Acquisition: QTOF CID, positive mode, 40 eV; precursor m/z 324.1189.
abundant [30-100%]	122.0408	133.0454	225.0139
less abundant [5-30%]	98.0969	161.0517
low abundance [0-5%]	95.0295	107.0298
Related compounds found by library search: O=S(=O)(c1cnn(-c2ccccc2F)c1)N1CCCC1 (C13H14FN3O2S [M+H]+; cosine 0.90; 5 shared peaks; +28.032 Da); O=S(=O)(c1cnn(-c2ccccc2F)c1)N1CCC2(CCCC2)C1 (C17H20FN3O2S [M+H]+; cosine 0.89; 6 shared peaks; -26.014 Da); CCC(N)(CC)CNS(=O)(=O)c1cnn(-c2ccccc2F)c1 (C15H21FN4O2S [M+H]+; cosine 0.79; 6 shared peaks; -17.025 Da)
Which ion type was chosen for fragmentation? [M+H]+
Neutral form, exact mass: 323.1104
Formula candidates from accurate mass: C15H18FN3O2S (+3.9 ppm), C15H13N7O2 (-4.5 ppm), C10H13N9O4 (+8.0 ppm), C14H17F4NO3 (-8.8 ppm); 57 CHNOPSFCl formulas within 10 ppm
State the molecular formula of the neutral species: C15H18FN3O2S
Predicted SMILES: CCC1CCN(S(=O)(=O)c2cnn(-c3ccccc3F)c2)C1
